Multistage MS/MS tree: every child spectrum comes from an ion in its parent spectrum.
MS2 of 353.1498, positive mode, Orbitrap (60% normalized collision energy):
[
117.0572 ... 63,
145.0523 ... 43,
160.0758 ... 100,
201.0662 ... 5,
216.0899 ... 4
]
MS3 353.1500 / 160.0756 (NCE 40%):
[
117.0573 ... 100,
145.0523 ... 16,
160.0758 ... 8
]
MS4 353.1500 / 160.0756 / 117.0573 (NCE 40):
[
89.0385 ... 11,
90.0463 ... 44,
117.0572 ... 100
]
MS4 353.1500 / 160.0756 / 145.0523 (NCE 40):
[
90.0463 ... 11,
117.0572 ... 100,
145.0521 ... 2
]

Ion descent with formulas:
C20H21N2O4+, minus C10H11NO3 gives C10H10NO+, minus C2H3O gives C8H7N+
C20H21N2O4+, minus C10H11NO3 gives C10H10NO+, minus CH3 gives C9H7NO+
1. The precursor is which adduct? [M+H]+
2. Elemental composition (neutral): C20H20N2O4
3. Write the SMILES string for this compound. c1cccc(CC(NC(=O)Cn2ccc3cc(OC)ccc32)C(=O)O)c1
